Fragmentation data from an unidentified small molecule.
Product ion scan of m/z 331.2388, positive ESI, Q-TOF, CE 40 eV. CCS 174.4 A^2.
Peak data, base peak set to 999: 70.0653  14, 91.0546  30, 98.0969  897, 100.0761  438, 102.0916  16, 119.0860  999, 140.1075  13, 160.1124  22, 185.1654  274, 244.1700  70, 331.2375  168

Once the [M+H]+ adduct is accounted for, M = 331.2388 - 1.0073 = 330.2315 Da.
14 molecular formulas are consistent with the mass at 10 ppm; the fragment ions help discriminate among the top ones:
C13H30N8S +0.3 ppm, 70%
C20H30N2O2 +2.4 ppm, 100%
C13H27FN8O +7.1 ppm, 99%
C15H28F2N6 -8.6 ppm, 70%
Parsimony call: C20H30N2O2 (+2.4 ppm, RDBE 7) beats C13H27FN8O, which covers the fragments equally but needs more heteroatom kinds.
Fragment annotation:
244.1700 C16H22NO+, loss of morpholine (C4H9NO)
185.1654 C10H21N2O+, loss of C10H10O
119.0860 C9H11+, loss of C11H20N2O2
100.0761 C5H10NO+, loss of C15H21NO; methylene-morpholinium
98.0969 C6H12N+, loss of C14H19NO2
91.0546 C7H7+, loss of C13H24N2O2; benzyl/tropylium
Bond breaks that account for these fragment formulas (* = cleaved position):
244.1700 *CC1CCCN(C(=O)Cc2cc(C)ccc2C)C1
185.1654 *N1CCCC(CN2CCOCC2)C1
119.0860 *Cc1cc(C)ccc1C
100.0761 *CN1CCOCC1
Final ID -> Cc1ccc(C)c(CC(=O)N2CCCC(CN3CCOCC3)C2)c1 | C20H30N2O2
